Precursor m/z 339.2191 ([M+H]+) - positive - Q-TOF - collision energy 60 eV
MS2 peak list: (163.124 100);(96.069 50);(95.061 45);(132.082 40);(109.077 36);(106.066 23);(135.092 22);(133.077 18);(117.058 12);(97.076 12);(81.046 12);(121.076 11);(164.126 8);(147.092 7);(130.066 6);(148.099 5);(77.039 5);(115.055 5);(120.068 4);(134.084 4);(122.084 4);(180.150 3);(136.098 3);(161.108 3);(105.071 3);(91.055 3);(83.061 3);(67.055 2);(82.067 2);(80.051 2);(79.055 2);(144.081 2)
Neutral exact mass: 338.2107
Which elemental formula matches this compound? C20H26N4O
What's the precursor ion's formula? C20H27N4O+
Interpreted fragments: 163.124 C10H15N2+, 135.092 C8H11N2+, 133.077 C8H9N2+, 132.082 C9H10N+, 109.077 C6H9N2+, 106.066 C7H8N+, 96.069 C5H8N2+, 95.061 C5H7N2+
Structure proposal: Cn1ccnc1CC1CCN(C2CCc3ccccc3NC2=O)CC1
